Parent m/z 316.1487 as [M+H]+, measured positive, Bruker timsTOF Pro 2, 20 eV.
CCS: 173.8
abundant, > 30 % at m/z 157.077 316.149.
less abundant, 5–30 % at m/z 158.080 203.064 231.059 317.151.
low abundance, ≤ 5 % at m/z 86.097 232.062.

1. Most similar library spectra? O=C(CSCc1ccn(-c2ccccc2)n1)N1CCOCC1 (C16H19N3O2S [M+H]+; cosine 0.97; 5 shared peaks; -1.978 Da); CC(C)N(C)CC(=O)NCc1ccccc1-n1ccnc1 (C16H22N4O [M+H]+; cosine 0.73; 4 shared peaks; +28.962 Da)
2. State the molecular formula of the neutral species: C17H21N3OS
3. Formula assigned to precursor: C17H22N3OS+
4. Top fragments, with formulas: 231.059 C12H11N2OS+; 203.064 C11H11N2S+; 157.077 C10H9N2+; 86.097 C5H12N+
5. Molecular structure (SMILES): O=C(CSCc1ccn(-c2ccccc2)n1)N1CCCCC1
6. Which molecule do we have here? 2-{[(1-phenyl-1H-pyrazol-3-yl)methyl]sulfanyl}-1-(piperidin-1-yl)ethan-1-one
